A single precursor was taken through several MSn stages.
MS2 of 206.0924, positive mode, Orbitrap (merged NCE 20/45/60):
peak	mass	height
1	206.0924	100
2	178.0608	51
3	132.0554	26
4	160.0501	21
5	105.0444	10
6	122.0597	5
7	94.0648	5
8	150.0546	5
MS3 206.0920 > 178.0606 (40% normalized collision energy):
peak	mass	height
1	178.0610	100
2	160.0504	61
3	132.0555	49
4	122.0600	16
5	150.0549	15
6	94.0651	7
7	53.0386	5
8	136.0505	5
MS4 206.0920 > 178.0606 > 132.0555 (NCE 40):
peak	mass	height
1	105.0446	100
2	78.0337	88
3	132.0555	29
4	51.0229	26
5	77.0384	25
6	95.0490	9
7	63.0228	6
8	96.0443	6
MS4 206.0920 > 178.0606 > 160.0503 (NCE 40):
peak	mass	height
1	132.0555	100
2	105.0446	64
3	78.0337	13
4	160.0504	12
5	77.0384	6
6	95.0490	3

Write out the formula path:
C10H12N3O2+ -(C2H4)-> C8H8N3O2+ -(CH2O2)-> C7H6N3+
C10H12N3O2+ -(C2H4)-> C8H8N3O2+ -(H2O)-> C8H6N3O+
1. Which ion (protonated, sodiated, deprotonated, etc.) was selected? [M+H]+
2. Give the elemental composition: C10H11N3O2
3. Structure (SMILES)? CCn1ncc2cc(C(=O)O)c(C)nc21
